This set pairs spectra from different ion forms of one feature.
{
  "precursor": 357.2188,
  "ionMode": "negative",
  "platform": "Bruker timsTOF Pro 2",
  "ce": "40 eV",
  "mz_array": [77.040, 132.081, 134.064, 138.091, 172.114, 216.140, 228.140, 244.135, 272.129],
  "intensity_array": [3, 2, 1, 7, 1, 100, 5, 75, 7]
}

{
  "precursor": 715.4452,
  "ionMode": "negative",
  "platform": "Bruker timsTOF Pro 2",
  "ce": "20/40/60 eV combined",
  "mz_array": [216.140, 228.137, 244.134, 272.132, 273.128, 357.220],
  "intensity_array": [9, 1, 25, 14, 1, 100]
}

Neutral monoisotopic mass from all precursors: 358.2261 from 357.2188 as [M-H]-, 358.2262 from 715.4452 as [2M-H]-.
formula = C21H30N2O3
fragments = from the [M-H]- precursor, 272.129 C16H18NO3-; 244.135 C15H18NO2-; 228.140 C15H18NO-; 216.140 C14H18NO-; 138.091 C8H12NO-
smiles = O=C(O)CCC1CCCN(C(C(=O)N2CCCCC2)c2ccccc2)C1
